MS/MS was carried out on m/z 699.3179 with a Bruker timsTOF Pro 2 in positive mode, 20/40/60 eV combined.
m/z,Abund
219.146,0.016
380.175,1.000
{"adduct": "[2M+H]+", "neutral_mass": "349.1557", "formula": "C18H24ClN3O2"}
